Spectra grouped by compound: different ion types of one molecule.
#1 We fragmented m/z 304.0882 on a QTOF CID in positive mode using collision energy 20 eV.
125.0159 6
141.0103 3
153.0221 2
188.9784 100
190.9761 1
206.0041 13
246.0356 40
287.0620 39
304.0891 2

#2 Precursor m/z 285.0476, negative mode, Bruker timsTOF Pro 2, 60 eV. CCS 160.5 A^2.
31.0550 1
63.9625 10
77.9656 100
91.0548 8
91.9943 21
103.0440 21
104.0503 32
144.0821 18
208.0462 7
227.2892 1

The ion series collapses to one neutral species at 286.0544 from 304.0882 as [M+NH4]+; 286.0549 from 285.0476 as [M-H]-.
formula	C12H15ClN2O2S
fragments	from the [M+NH4]+ precursor, 287.0620 C12H16ClN2O2S+; 246.0356 C10H13ClNO2S+; 206.0041 C7H9ClNO2S+; 188.9784 C7H6ClO2S+; 125.0159 C7H6Cl+
smiles	CCC(CC#N)NS(=O)(=O)c1ccc(C)cc1Cl
